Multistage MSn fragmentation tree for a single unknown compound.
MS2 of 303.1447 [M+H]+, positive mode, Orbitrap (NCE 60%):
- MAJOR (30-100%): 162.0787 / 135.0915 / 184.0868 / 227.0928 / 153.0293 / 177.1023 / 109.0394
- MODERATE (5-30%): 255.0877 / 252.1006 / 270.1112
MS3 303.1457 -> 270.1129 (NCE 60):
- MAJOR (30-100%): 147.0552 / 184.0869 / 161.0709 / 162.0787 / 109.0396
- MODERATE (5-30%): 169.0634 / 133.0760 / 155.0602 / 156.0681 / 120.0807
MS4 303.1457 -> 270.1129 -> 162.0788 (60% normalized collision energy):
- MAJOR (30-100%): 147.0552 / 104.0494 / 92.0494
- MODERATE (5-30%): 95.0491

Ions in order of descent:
C15H19N4O3+ -(CH5O)-> C14H14N4O2+ -(C5H4N2O)-> C9H10N2O+
{"formula": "C15H18N4O3", "smiles": "c1ccc(NC(=O)c2c(C(=O)O)cnn2C)c(C)c1N(C)C"}
